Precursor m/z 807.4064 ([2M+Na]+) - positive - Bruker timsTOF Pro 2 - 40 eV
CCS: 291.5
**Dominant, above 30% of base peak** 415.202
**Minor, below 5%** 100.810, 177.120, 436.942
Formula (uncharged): C24H28N2O3.
